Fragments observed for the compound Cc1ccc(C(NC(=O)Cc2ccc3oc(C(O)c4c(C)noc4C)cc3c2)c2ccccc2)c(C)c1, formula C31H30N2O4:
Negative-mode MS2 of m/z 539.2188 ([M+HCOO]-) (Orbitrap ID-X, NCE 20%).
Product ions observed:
high (over 30%): 493.2114 [C31H29N2O4-] 44.9977. mid (5 to 30%): 256.0965.
